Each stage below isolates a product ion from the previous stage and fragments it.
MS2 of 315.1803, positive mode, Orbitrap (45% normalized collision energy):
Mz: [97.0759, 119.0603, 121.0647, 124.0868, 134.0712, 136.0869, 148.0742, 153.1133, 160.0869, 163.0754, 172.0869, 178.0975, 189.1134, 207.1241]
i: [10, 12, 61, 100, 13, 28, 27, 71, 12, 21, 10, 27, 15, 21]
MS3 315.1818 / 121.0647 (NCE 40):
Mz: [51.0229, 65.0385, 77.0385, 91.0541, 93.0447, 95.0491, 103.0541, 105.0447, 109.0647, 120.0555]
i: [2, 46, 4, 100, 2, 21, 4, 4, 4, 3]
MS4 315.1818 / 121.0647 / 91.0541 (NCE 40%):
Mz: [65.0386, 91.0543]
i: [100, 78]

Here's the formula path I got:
C17H23N4O2+, minus C9H14N4O gives C8H9O+, minus CH2O gives C7H7+
What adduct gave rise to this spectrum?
[M+H]+
Empirical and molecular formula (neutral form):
C17H22N4O2
Give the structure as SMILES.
Cc1cccc(OCCC(=O)Nc2cn[nH]c2C2CCNC2)c1
